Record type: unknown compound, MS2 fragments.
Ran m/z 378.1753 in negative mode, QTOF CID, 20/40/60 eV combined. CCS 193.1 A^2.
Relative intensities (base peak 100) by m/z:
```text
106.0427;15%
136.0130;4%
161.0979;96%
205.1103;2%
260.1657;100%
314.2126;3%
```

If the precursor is [M-H]-, then M = 378.1753 + 1.0073 = 379.1826 Da.
formula_candidates=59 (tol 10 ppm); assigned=C20H29NO4S; error=+2.2 ppm; rdbe=7
MS2 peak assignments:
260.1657 C16H22NO2-, loss of C4H6O2S
161.0979 C11H13O-, loss of C9H15NO3S
106.0427 C7H6O-, loss of C13H22NO3S
Annotation: CCCCN(C(=O)C1CC(C)(C)Oc2ccccc21)C1CCS(=O)(=O)C1, C20H29NO4S
